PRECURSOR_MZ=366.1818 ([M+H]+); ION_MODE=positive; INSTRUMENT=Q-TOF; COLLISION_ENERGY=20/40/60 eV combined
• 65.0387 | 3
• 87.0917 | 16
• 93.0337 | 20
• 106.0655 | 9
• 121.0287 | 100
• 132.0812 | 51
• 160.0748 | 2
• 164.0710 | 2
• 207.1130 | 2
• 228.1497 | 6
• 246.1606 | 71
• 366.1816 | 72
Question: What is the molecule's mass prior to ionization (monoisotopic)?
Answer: 365.1739
Question: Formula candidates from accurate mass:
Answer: C21H23N3O3 (+1.6 ppm), C10H26ClF2N7O3 (-2.3 ppm), C10H25F2N5O7 (+6.4 ppm), C18H24F5NO (-9.0 ppm); 55 CHNOPSFCl formulas within 10 ppm
Question: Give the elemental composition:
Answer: C21H23N3O3
Question: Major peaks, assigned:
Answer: 246.1606 C14H20N3O+; 132.0812 C9H10N+; 121.0287 C7H5O2+
Question: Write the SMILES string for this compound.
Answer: O=C1Nc2ccccc2CCC1N1CCN(C(=O)c2ccc(O)cc2)CC1
